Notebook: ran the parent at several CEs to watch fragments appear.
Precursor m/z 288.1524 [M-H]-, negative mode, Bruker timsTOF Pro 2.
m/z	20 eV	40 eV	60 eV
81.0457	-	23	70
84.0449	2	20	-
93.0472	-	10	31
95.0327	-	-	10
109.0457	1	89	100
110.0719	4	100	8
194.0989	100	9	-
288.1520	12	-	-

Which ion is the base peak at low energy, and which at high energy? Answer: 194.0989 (C11H13FNO-) and 109.0457 (C7H6F-), respectively.
Fragments	194.0989 C11H13FNO-; 110.0719 C5H8N3-; 109.0457 C7H6F-; 84.0449 C4H6NO-; 81.0457 C4H5N2-
Formula	C16H20FN3O
Smiles	Cc1c[nH]c(CNC(=O)CC(C)Cc2cccc(F)c2)n1
